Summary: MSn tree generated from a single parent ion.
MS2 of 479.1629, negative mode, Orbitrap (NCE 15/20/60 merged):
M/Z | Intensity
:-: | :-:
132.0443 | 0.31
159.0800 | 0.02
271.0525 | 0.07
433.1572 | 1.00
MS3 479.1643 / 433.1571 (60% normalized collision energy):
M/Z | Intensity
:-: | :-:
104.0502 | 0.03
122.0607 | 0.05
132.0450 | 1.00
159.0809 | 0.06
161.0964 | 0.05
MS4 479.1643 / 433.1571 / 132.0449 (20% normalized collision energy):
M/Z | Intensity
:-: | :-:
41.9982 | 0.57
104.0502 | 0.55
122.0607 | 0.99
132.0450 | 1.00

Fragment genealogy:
C26H27N2O5S-, minus CH2O2 gives C25H25N2O3S-, minus C17H19NO2S gives C8H6NO-
Question: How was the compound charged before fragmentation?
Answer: [M+HCOO]-
Question: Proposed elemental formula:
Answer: C25H26N2O3S
Question: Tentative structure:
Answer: c1cc(NC(=O)C2(c3ccccc3)CCOCC2)ccc1CC(=O)NCc1cccs1
